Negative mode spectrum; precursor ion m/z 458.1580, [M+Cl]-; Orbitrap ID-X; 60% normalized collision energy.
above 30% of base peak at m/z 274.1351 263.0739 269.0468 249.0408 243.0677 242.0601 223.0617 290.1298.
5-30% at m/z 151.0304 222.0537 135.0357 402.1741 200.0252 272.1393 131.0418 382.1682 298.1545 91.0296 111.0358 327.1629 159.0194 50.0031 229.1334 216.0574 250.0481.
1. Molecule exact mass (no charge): 423.1882
2. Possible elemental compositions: C20H24F3N5O2 (+0.9 ppm), C24H32Cl2FN (-2.3 ppm), C25H29NO3S (+4.2 ppm), C17H30F5NO3S (+4.6 ppm); 58 CHNOPSFCl formulas within 5 ppm
3. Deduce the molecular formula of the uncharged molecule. C20H24F3N5O2
4. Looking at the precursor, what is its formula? C20H24ClF3N5O2-
5. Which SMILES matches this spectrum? CC1CCCCN1CC(=O)Nc1ccc(F)c(NC(=O)c2cnn(C)c2C(F)F)c1
